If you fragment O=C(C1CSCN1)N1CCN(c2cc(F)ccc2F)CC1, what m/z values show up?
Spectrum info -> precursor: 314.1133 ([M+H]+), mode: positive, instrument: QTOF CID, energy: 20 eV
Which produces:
**High [30-100%]** 88.022 / 90.038 / 197.089 / 199.105 / 314.114
**Mid [5-30%]** 211.105 / 249.084 / 283.072
**Low [0-5%]** 223.104 / 250.092 / 285.088
CCS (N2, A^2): 176.8
